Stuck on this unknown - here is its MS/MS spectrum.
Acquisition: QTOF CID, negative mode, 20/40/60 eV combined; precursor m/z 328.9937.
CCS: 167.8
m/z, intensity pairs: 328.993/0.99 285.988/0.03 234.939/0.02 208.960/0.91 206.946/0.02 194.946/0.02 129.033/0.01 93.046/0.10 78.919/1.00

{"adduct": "[M-H]-", "neutral_mass": "330.0004", "precursor_ion": "C15H10BrN2O2-", "fragments": "208.960 C9H6BrO-, 93.046 C5H5N2-, 78.919 Br-", "diagnostic_ions": "78.919 = bromide", "formula": "C15H11BrN2O2", "rdbe": "11", "groups": "amide, benzene ring, pyridine, aryl bromide", "smiles": "C1=C(C(=O)Nc2ccncc2)COc2ccc(Br)cc21"}
